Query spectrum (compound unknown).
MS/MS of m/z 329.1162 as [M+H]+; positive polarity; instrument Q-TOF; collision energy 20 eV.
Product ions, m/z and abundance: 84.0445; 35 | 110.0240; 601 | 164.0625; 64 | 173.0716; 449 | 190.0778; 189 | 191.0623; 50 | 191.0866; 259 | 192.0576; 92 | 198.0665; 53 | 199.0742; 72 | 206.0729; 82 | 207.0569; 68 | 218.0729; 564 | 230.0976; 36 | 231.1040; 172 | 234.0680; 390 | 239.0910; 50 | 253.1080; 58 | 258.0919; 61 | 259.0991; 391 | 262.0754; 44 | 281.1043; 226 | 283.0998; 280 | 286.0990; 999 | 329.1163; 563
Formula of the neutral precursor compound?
C15H13FN6O2
Structural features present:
amide, benzene ring, aryl fluoride
Annotation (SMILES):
Cc1cc(C(=O)Nc2ccc(F)c(-n3nnnc3C3CC3)c2)no1
